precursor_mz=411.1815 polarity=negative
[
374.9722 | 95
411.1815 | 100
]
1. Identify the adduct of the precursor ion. [M-H]-
2. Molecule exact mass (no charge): 412.1899
3. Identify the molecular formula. C25H24N4O2
4. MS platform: Orbitrap ID-X
5. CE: NCE 20
